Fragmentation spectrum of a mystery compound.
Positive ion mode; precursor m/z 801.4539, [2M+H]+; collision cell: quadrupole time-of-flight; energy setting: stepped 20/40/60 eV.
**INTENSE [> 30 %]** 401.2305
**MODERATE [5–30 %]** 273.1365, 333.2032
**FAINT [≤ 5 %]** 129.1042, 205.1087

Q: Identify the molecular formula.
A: C20H28N6O3
Q: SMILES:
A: CC1CN(C(=O)Nc2ccc(N3CCN(C(=O)C4CC4)CC3)nc2)CC1C(N)=O
